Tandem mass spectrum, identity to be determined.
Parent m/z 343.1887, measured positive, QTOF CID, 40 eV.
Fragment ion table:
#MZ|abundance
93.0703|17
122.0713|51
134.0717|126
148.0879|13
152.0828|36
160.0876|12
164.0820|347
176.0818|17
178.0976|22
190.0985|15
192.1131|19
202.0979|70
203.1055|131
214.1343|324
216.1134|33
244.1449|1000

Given [M+H]+, one obtains M = 343.1887 - 1.0073 = 342.1814 Da.
10 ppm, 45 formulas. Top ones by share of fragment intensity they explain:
C19H25F3O2 +2.2 ppm, 100%
C17H22N6O2 +2.9 ppm, 100%
C21H26O4 -4.9 ppm, 100%
C12H23ClN10 +5.4 ppm, 100%
C12H20F2N10 -7.7 ppm, 98%
Fragments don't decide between C17H22N6O2 and C21H26O4 here. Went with C17H22N6O2 (+2.9 ppm, RDBE 10).
Candidate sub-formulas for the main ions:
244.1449 C14H18N3O+, loss of C3H5N3O
214.1343 C13H16N3+, loss of C4H7N3O2
202.0979 C11H12N3O+, loss of C6H11N3O
164.0820 C8H10N3O+, loss of C9H13N3O
134.0717 C7H8N3+, loss of C10H15N3O2
All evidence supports C17H22N6O2 with the connectivity c12cnc(N3CCC(C4CC4)C3c3n[nH]c(=O)n3C)nc1CCOC2.
